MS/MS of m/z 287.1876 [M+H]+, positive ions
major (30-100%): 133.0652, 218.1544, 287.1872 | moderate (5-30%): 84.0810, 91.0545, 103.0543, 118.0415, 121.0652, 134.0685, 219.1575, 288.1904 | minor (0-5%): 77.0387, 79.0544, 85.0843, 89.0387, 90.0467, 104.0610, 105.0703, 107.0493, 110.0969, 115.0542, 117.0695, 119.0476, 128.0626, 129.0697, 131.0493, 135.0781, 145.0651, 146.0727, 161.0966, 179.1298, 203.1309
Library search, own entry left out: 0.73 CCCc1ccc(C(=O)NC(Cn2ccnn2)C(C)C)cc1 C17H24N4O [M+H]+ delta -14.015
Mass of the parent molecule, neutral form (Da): 286.1794
Which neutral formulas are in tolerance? C16H22N4O (+3.4 ppm), C10H24F2N4O3 (-4.6 ppm), C16H30S2 (+5.0 ppm), C11H22F4N4 (+7.9 ppm), C13H26N4OS (-8.4 ppm); 11 CHNOPSFCl formulas within 10 ppm
Formula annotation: C16H22N4O
Product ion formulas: 218.1544 C14H20NO+; 133.0652 C9H9O+; 84.0810 C5H10N+
Which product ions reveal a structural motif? 91.0545 = benzyl/tropylium; 84.0810 = tetrahydropyridinium (piperidine type); 77.0387 = phenyl
Q: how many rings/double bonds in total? 8
Q: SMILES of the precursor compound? COc1ccc(C2CCN(CCn3cncn3)CC2)cc1
Instrument: Bruker timsTOF Pro 2
Collision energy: stepped 20/40/60 eV
Collision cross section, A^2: 173.6
